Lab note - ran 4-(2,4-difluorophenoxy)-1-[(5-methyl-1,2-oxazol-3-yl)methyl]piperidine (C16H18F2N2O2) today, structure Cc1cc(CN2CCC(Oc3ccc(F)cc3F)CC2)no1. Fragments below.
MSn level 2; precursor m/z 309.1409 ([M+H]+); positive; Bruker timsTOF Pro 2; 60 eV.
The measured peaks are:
mass	rel. int. %
68.050	8
69.058	6
80.051	5
81.058	5
82.066	40
94.066	4
95.030	7
96.081	70
97.089	27
101.020	8
113.020	6
115.036	7
115.055	5
127.036	100
129.015	9
143.031	14
